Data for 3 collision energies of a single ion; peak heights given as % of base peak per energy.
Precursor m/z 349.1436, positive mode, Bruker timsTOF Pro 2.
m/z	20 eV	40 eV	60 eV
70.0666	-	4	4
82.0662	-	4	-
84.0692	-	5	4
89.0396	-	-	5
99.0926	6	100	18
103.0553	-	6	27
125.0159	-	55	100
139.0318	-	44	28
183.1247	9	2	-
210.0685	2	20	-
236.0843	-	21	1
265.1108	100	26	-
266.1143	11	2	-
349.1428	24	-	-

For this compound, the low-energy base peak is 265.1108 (C14H18ClN2O+) and the high-energy base peak is 125.0159 (C7H6Cl+).
1. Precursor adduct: [M+H]+
2. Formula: C17H21ClN4O2
3. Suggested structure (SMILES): o1nc(CN2CCN(C(=O)CCc3ccc(Cl)cc3)CC2)nc1C
